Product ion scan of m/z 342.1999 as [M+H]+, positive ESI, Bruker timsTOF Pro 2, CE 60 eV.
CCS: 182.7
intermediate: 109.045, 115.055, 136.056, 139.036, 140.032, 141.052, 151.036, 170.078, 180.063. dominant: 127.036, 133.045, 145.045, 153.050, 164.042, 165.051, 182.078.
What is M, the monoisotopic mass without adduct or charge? 341.1915
Which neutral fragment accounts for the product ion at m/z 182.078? C7H16N2O2
Composition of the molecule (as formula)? C17H25F2N3O2
Connectivity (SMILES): CC(C)N1CCC(NC(=O)NCCCO)C1c1ccc(F)c(F)c1
